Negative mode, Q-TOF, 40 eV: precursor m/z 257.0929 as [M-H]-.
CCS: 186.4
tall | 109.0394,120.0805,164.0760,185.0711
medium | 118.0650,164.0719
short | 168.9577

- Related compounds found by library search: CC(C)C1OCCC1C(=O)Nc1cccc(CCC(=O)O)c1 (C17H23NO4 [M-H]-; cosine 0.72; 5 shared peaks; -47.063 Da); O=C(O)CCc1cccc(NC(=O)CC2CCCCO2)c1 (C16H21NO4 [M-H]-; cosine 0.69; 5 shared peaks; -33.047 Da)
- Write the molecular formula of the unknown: C14H14N2O3
- Determine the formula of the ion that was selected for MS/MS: C14H13N2O3-
- Major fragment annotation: 185.0711 C11H9N2O-, 120.0805 C8H10N-, 109.0394 C5H5N2O-
- Annotated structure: O=C(O)CCc1ccc(NC(=O)c2ccc[nH]2)cc1
